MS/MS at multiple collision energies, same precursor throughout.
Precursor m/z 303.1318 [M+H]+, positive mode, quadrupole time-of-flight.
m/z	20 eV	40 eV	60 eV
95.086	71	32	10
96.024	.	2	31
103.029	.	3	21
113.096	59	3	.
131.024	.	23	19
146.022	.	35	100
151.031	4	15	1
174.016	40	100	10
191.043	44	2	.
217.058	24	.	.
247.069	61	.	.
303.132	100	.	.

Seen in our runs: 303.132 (C14H18F3N2O2+) tops the low-energy scan, 146.022 (C6H3F3N+) tops the high-energy scan.
{"fragments": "247.069 C10H10F3N2O2+; 217.058 C9H8F3N2O+; 191.043 C7H6F3N2O+; 174.016 C7H3F3NO+; 151.031 C7H4FN2O+; 146.022 C6H3F3N+; 131.024 C7H3N2O+; 113.096 C7H13O+", "formula": "C14H17F3N2O2", "smiles": "FC(F)(F)c1ncccc1C(=O)NC1CCOC(C)(C)C1"}
